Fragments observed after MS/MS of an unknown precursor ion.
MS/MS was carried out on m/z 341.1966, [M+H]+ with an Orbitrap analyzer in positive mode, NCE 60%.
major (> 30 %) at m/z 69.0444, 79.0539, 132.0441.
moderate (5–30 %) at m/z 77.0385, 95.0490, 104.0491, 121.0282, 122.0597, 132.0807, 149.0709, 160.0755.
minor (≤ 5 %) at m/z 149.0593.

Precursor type [M+H]+; M(neutral) = 341.1966 - 1.0073 = 340.1893 Da.
There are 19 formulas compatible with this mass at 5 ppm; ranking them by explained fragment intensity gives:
C19H24N4O2 -1.8 ppm, 100%
C14H25ClN8 +0.7 ppm, 94%
C12H21FN10O +2.8 ppm, 91%
C16H28ClF3N2 0.0 ppm, 56%
m/z 95.0490 fits C6H7O+ from C19H24N4O2 but has no sub-formula in C14H25ClN8.
Given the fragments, C19H24N4O2 is the most plausible formula (-1.8 ppm; RDBE 10).
Fragment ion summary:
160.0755 C10H10NO+, loss of C9H15N3O
149.0709 C8H9N2O+, loss of C11H16N2O
132.0441 C8H6NO+, loss of C11H19N3O
122.0597 C7H8NO+, loss of C12H17N3O
121.0282 C7H5O2+, loss of C12H20N4
104.0491 C7H6N+, loss of C12H19N3O2
95.0490 C6H7O+, loss of C13H18N4O
79.0539 C6H7+, loss of C13H18N4O2
69.0444 C3H5N2+, loss of C16H20N2O2
Possible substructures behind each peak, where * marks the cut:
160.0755 *C(=O)c1ccc(C2CCC2)nc1
149.0709 *CC(CC(*)O)Cn1cccn1
95.0490 *CC1CC(*)C(O)C1
69.0444 *n1cccn1
Spectrum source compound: C1CCC1c1ccc(C(=O)NC2CC(Cn3cccn3)CC2O)cn1, C19H24N4O2.
